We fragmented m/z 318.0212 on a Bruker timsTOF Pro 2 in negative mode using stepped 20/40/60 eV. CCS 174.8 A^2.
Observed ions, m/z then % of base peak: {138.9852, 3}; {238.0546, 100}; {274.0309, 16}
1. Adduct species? [M-H]-
2. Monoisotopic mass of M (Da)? 319.0281
3. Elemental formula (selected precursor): C12H13ClNO5S-
4. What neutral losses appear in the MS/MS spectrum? CO2 (carbon dioxide) to 274.0309
5. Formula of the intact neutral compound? C12H14ClNO5S
6. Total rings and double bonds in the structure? 6
7. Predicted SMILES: CC1(CNS(=O)(=O)c2ccc(C(=O)O)c(Cl)c2)COC1
